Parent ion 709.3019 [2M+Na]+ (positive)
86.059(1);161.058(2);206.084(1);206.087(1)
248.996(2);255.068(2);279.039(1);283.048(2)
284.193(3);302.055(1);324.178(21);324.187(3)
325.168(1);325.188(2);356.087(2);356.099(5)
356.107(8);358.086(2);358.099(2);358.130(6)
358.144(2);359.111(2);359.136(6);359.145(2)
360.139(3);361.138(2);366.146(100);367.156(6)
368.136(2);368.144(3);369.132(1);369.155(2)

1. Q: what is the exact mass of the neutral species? 343.1566
2. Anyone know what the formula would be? C15H25N3O4S
3. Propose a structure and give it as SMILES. CCc1noc(C2CC(O)CN2S(=O)(=O)CC2CCCCC2)n1
4. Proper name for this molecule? (3S,5R)-1-cyclohexylmethanesulfonyl-5-(3-ethyl-1,2,4-oxadiazol-5-yl)pyrrolidin-3-ol
5. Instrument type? Bruker timsTOF Pro 2
6. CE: 60 eV
7. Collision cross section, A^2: 266.0
